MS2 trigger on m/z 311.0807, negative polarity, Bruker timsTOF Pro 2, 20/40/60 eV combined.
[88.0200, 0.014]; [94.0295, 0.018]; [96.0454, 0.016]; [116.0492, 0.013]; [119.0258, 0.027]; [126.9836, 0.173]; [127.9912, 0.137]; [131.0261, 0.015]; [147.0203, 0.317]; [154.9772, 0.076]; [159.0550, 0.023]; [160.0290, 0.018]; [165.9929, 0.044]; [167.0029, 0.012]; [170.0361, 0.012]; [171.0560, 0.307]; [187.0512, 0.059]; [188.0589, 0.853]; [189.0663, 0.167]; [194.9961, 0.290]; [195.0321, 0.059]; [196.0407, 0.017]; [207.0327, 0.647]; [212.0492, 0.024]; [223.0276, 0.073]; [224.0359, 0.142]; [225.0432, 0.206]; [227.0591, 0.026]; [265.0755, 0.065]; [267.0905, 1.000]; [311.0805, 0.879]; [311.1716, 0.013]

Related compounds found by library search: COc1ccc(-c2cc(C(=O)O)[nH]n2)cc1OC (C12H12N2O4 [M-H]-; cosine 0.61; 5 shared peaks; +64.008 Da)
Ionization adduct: [M-H]-
Candidate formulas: C14H17ClN2O4 (+0.9 ppm), C13H17F4O2P (-7.2 ppm), C12H16ClF3N2O2 (+8.8 ppm); 56 CHNOPSFCl formulas within 10 ppm
What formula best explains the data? C14H17ClN2O4
Can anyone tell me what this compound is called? 2-{1-[5-chloro-6-(propan-2-yloxy)pyridin-3-yl]-N-cyclopropylformamido}acetic acid
SMILES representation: CC(C)Oc1ncc(C(=O)N(CC(=O)O)C2CC2)cc1Cl
